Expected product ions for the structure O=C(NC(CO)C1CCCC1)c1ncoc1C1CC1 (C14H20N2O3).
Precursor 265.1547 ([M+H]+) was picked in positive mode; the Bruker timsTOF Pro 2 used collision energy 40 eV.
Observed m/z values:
136.040 100 C7H6NO2+
108.045 62 C6H6NO+
80.050 21 C5H6N+
95.086 15 C7H11+
93.070 5 C7H9+
135.056 4 C7H7N2O+
94.029 3 C5H4NO+
81.034 2 C5H5O+
78.034 2 C5H4N+
